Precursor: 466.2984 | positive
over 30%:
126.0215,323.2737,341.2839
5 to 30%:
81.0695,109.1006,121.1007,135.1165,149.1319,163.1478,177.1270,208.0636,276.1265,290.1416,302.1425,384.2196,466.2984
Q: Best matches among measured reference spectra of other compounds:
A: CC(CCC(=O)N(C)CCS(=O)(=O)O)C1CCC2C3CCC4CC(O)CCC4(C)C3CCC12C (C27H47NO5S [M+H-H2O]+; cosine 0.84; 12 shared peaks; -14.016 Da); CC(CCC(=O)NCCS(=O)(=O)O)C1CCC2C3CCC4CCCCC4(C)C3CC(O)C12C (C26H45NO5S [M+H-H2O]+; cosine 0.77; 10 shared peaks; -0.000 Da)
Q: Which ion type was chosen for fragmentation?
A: [M+H-H2O]+
Q: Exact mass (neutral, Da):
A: 483.3018
Q: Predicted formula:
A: C26H45NO5S
Q: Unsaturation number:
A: 5
Q: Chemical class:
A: Steroids and steroid derivatives
Q: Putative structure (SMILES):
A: CC(CCC(=O)NCCS(=O)(=O)O)C1CCC2C3CCC4CC(O)CCC4(C)C3CCC12C
Q: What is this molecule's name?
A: Taurolithocholic acid
Q: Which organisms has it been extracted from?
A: Homo sapiens
Q: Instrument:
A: Orbitrap ID-X
Q: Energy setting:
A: 30% (normalized)
